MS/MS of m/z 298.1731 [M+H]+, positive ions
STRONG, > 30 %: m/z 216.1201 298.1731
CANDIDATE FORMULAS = C17H25ClFN (-0.4 ppm), C15H21F2N3O (+1.9 ppm), C12H22F3N3O2 (-2.0 ppm), C9H23N5O6 (+3.3 ppm), C12H28ClN3OS (+5.6 ppm); 17 CHNOPSFCl formulas within 10 ppm
FORMULA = C15H21F2N3O
SMILES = Cc1nccn1CC1CCCN1C(=O)CC1CC(F)(F)C1
INSTRUMENT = Bruker timsTOF Pro 2
COLLISION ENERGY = 20 eV
CCS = 167.2
